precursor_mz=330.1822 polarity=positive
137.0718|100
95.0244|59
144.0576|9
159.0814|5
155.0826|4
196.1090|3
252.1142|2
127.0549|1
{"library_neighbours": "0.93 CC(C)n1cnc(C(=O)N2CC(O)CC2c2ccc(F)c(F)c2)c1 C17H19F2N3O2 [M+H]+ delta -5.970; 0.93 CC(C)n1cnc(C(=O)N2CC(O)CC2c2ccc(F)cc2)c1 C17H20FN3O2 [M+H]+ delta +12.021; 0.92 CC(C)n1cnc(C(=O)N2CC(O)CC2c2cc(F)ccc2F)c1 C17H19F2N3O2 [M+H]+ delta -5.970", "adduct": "[M+H]+", "formula": "C18H23N3O3", "fragments": "159.0814 C11H11O+, 144.0576 C8H6N3+, 137.0718 C7H9N2O+, 95.0244 C4H3N2O+", "smiles": "COc1cccc(C2CC(O)CN2C(=O)c2cn(C(C)C)cn2)c1", "name": "5-(3-methoxyphenyl)-1-[1-(propan-2-yl)-1H-imidazole-4-carbonyl]pyrrolidin-3-ol", "instrument": "Bruker timsTOF Pro 2", "collision_energy": "40 eV", "ccs": "177.8"}
